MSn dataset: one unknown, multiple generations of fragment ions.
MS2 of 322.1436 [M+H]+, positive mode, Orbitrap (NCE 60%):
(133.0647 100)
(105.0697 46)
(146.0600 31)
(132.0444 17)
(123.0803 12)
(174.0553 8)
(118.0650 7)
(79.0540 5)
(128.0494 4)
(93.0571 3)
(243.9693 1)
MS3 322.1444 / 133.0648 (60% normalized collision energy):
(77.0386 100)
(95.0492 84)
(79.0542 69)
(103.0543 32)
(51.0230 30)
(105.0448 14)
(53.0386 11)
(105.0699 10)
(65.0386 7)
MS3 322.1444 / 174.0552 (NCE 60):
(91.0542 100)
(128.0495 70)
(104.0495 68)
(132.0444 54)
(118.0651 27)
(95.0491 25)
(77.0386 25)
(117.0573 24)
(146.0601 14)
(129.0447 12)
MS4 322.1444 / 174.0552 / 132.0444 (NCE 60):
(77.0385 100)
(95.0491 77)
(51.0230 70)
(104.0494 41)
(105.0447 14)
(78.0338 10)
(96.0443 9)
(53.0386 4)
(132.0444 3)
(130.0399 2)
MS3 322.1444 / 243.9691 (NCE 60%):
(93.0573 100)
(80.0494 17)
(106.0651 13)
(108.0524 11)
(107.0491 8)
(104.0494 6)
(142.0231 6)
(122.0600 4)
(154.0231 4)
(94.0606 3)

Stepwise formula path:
C20H20NO3+, minus C11H11NO2 gives C9H9O+
C20H20NO3+, minus C10H12O gives C10H8NO2+, minus C2H2O gives C8H6NO+
Identify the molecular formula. C20H19NO3
What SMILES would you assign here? Cc1ccc(C(=O)CC(C(=O)O)c2c[nH]c3ccccc23)c(C)c1
Which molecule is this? Auxinole
